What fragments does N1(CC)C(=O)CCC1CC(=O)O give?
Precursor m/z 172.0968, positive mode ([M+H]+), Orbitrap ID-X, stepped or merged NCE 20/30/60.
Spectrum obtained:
Intense (above 30% of base peak)	112.0755 [C6H10NO+],172.0969 [C8H14NO3+]
Moderate (5-30%)	44.0132 [CH2NO+],56.0496 [C3H6N+],84.0445 [C4H6NO+]
Faint (below 5%)	41.0387 [C3H5+],84.0809 [C5H10N+],126.0911 [C7H12NO+]
